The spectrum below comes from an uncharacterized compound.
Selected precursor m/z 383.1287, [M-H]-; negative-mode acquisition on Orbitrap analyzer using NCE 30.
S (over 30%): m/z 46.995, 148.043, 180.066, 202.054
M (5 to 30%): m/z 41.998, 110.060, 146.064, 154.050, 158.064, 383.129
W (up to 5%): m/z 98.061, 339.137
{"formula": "C17H24N2O6S", "groups": "carboxylic acid; amide; methoxy; thioether; benzene ring", "smiles": "COc1ccc(C(=O)NCCC(=O)NC(CCSC)C(=O)O)cc1OC"}
